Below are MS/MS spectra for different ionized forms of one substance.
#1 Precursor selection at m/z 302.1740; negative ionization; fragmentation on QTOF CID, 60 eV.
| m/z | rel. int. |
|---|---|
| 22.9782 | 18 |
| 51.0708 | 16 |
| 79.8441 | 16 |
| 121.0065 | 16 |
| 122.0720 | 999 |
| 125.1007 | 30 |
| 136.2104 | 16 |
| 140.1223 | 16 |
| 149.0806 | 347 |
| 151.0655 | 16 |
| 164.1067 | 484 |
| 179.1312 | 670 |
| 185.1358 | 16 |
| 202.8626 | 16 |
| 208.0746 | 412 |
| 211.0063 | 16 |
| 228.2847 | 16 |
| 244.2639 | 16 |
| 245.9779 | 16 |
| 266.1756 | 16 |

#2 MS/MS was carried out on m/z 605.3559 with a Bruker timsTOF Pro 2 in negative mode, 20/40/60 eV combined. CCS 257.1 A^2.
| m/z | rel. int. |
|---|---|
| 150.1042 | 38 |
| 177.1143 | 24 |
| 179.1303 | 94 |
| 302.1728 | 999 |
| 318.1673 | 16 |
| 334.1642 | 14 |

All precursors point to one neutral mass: 303.1813 from 302.1740 as [M-H]-; 303.1816 from 605.3559 as [2M-H]-.
{"formula": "C14H21N7O", "fragments": "from the [M-H]- precursor, 179.1312 C9H15N4-, 122.0720 C6H8N3-", "smiles": "CCc1nc(C2CCN(C(=O)c3cnnn3CC)CC2)n[nH]1"}
